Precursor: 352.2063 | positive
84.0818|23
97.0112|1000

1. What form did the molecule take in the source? [M+H]+
2. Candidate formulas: C17H34ClNO2S (-2.4 ppm), C18H29N3O2S (+2.8 ppm), C20H30ClNO2 (+7.2 ppm), C19H30NO3P (+7.7 ppm), C18H26FN3O3 (+9.1 ppm); 31 CHNOPSFCl formulas within 10 ppm
3. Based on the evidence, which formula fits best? C18H29N3O2S
4. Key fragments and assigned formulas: 97.0112 C5H5S+
5. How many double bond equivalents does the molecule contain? 6
6. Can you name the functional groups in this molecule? methoxy, tertiary amine, urea, piperidine, thiophene
7. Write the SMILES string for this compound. C1CN(Cc2cccs2)CCC1CNC(=O)N1CCCC(OC)C1
8. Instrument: Bruker timsTOF Pro 2
9. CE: 60 eV
